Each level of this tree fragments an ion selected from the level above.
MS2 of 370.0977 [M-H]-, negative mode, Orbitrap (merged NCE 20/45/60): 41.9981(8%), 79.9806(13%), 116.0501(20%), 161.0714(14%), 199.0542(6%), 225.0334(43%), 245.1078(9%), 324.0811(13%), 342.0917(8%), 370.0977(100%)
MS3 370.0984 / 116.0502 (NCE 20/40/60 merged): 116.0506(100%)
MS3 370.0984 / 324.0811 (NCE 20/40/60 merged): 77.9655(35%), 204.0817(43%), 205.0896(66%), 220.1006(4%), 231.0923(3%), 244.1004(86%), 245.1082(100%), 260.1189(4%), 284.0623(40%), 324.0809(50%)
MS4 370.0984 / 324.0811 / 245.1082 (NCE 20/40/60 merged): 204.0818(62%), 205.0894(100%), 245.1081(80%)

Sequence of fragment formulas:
C17H16N5O3S-, minus C9H10N4O3S gives C8H6N-
C17H16N5O3S-, minus H2N2O gives C17H14N3O2S-
1. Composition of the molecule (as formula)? C17H17N5O3S
2. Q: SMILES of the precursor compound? c1ccc(-n2ccnn2)cc1C(=O)Nc1cc(S(N)(=O)=O)cc(C)c1C
